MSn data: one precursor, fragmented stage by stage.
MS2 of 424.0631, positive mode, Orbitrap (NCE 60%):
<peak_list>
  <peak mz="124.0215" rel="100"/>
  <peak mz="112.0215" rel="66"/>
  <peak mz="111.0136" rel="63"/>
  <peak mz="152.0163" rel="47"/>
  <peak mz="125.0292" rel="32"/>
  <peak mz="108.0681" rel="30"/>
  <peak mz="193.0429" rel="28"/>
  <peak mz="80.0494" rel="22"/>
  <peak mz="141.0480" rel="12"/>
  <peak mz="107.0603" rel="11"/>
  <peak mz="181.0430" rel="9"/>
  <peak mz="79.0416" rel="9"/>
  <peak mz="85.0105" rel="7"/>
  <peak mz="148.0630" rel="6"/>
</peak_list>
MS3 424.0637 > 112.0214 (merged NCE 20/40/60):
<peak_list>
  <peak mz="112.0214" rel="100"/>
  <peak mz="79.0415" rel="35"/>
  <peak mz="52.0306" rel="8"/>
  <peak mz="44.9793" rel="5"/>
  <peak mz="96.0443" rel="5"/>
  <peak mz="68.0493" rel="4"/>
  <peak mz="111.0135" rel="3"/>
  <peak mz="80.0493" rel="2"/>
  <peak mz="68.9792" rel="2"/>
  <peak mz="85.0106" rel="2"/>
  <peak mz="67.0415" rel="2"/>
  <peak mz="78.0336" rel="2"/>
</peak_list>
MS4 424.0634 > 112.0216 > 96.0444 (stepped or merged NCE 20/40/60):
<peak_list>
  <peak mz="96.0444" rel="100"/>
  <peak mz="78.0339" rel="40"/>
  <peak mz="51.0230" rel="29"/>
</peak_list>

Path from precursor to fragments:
C17H18N3O6S2+ -(C12H12N2O6S)-> C5H6NS+
- Ionized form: [M+H]+
- Determine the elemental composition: C17H17N3O6S2
- Identity: cephapirin
- Structure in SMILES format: CC(=O)OCC1=C(C(=O)O)N2C(=O)C(NC(=O)CSc3ccncc3)C2SC1
